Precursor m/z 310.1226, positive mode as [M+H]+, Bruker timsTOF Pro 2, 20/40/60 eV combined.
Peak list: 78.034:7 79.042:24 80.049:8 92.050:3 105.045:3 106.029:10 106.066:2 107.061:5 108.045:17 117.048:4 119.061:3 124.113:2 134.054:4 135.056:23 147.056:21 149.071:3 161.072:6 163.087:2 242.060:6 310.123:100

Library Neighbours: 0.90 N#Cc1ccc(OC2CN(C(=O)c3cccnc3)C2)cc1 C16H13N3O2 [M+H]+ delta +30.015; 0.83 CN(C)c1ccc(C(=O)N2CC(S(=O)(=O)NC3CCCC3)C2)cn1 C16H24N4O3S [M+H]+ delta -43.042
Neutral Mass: 309.1147
Formula: C14H19N3O3S
Fragments: 147.056 C8H7N2O+; 135.056 C7H7N2O+; 79.042 C5H5N+
Groups: amide, sulfonamide, pyridine
Smiles: O=C(c1cccnc1)N1CC(S(=O)(=O)NC2CCCC2)C1
